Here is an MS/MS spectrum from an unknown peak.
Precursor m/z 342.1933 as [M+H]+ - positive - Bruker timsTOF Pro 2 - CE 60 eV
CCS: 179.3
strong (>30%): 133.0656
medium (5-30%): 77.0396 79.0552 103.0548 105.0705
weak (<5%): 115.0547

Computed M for [M+H]+: 342.1933 - 1.0073 = 341.1860
With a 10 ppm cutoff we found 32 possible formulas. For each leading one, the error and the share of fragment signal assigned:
C18H23N5O2 +2.5 ppm, 100%
C13H24ClN9 +5.0 ppm, 100%
C13H21F2N9 -8.1 ppm, 100%
C23H23N3 -9.3 ppm, 100%
C16H22F3N5 +9.7 ppm, 100%
Candidates C18H23N5O2 and C23H23N3 explain the spectrum equally; C18H23N5O2 is correct (+2.5 ppm, RDBE 10).
Interpretation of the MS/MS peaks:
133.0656 C9H9O+, loss of C9H15N5O
105.0705 C8H9+, loss of C10H15N5O2
103.0548 C8H7+, loss of C10H17N5O2
79.0552 C6H7+, loss of C12H17N5O2
77.0396 C6H5+, loss of C12H19N5O2; phenyl
Compound: O=C(CCn1cncn1)N1CCN(Cc2ccc3c(c2)CCO3)CC1; Formula: C18H23N5O2
